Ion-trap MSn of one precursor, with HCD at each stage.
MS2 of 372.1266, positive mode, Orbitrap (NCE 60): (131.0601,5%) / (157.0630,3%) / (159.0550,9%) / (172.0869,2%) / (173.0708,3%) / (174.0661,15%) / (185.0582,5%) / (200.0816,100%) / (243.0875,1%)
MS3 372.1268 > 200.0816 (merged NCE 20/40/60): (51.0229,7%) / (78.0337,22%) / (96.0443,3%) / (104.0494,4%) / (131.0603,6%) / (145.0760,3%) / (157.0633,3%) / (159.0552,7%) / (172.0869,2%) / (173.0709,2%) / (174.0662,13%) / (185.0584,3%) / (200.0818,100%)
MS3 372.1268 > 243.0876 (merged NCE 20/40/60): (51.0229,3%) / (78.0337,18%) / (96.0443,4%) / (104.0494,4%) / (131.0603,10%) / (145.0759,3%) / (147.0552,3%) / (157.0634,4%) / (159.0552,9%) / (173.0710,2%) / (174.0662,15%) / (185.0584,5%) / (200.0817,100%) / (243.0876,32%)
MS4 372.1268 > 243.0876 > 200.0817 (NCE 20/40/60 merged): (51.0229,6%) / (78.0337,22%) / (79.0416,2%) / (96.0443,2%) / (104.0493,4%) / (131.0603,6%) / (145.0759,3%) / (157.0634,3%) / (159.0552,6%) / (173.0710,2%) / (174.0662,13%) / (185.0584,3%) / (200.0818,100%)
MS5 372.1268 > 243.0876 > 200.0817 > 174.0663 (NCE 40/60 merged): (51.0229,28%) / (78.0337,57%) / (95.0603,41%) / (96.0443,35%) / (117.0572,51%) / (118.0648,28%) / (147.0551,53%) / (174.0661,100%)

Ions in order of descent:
C18H16F2N5O2+ -(C7H6F2N2O)-> C11H10N3O+
C18H16F2N5O2+ -(C6H5F2N)-> C12H11N4O2+ -(CHNO)-> C11H10N3O+ -(C2H2)-> C9H8N3O+
adduct: [M+H]+
formula: C18H15F2N5O2
smiles: O=C(NCCn1nc(-c2cccnc2)ccc1=O)Nc1ccc(F)cc1F
